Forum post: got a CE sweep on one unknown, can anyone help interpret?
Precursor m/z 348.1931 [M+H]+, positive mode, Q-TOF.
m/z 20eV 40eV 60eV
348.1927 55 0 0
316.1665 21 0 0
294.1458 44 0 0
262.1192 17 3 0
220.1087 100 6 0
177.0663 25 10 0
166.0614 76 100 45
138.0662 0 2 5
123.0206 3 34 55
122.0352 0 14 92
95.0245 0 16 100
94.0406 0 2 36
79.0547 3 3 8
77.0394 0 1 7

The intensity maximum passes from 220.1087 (C11H14N3O2+) at low energy to 95.0245 (C4H3N2O+) at high energy.
Peak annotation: 316.1665 C17H22N3O3+; 294.1458 C14H20N3O4+; 262.1192 C13H16N3O3+; 220.1087 C11H14N3O2+; 177.0663 C9H9N2O2+; 166.0614 C7H8N3O2+; 123.0206 C5H3N2O2+; 122.0352 C5H4N3O+. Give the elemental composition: C18H25N3O4. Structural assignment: COC1CCC2OCCN(C(=O)c3cnc(OCC4CC4)cn3)C2C1.
